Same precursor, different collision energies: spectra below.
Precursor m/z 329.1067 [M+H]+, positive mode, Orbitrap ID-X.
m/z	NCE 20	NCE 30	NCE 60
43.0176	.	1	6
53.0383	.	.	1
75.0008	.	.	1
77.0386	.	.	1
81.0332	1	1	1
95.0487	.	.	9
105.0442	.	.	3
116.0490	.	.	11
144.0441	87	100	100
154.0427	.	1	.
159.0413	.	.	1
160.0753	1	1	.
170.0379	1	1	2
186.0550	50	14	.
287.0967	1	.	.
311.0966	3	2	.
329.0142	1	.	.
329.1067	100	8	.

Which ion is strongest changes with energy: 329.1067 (C16H17N4O2S+) at the low end, 144.0441 (C9H6NO+) at the high end.
Q: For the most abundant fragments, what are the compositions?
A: 186.0550 C11H8NO2+; 144.0441 C9H6NO+; 116.0490 C8H6N+
Q: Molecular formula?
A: C16H16N4O2S
Q: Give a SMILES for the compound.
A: Cc1onc(-c2ccccc2)c1C(=O)Nc1nnc(C(C)C)s1
Q: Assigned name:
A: 5-methyl-3-phenyl-N-[5-(propan-2-yl)-1,3,4-thiadiazol-2-yl]-1,2-oxazole-4-carboxamide
